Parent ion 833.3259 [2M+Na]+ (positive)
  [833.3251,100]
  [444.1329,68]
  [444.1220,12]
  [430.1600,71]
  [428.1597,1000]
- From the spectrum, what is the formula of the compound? C23H23N3O4
- Instrument: Bruker timsTOF Pro 2
- CE: 20 eV
- Collision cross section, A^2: 263.1
